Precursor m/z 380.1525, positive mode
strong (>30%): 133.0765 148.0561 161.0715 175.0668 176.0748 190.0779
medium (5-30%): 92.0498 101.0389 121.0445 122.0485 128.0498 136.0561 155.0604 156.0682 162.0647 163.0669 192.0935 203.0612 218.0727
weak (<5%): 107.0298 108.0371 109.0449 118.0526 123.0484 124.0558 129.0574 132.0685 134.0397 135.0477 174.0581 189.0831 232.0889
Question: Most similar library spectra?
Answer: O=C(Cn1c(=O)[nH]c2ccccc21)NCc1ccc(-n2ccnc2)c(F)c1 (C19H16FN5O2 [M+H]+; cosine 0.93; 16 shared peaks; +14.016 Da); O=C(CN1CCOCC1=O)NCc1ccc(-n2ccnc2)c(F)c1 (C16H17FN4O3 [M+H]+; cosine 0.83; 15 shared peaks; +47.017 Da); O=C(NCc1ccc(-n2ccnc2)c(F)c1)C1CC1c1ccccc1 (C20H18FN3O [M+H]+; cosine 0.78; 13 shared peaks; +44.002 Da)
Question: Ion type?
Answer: [M+H]+
Question: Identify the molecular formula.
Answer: C20H18FN5O2
Question: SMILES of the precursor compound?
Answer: Cn1c(=O)n(CC(=O)NCc2ccc(-n3ccnc3)c(F)c2)c2ccccc21
Question: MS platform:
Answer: Bruker timsTOF Pro 2
Question: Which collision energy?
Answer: 60 eV
Question: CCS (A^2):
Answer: 194.7
